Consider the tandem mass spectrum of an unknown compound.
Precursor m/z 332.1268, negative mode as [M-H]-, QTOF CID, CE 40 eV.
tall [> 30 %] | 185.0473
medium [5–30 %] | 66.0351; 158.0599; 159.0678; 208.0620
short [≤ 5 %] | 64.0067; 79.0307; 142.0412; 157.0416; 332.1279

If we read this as [M-H]-, the neutral should be 332.1268 + 1.0073 = 333.1341 Da.
Neutral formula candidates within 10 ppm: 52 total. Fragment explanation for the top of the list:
C14H24NO6P -0.1 ppm, 100%
C17H15N7O +0.8 ppm, 100%
C14H16FN7O2 -2.6 ppm, 100%
C15H20N5O2P -4.2 ppm, 100%
C16H19N3O5 +4.8 ppm, 100%
Candidates C17H15N7O and C16H19N3O5 explain the spectrum equally; C17H15N7O is correct (+0.8 ppm, RDBE 14).
Formulas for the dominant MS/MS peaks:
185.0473 C9H5N4O-, loss of C8H9N3
159.0678 C8H7N4-, loss of C9H7N3O
79.0307 C4H3N2-, loss of C13H11N5O
66.0351 C4H4N-, loss of C13H10N6O
These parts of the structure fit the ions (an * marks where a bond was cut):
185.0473 *C(=O)Nc1ccc(-c2nnc[nH]2)cc1
159.0678 *Nc1ccc(-c2nnc[nH]2)cc1
79.0307 *c1cnn(C)c1*
66.0351 *n1cccc1
The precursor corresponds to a C17H15N7O species with structure Cn1ncc(C(=O)Nc2ccc(-c3nnc[nH]3)cc2)c1-n1cccc1.
